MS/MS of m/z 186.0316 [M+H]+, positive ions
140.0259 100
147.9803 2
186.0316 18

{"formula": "C8H8ClNO2", "rdbe": "5", "smiles": "O=C(O)CNc1ccc(Cl)cc1", "instrument": "Orbitrap ID-X", "collision_energy": "NCE 15%"}
